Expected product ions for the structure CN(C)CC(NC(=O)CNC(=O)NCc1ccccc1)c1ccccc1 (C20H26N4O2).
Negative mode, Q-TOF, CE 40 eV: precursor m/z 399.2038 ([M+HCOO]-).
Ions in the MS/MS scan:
(221.144,21); (220.147,1000); (175.093,27); (175.088,174); (162.080,473)
CCS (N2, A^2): 199.5
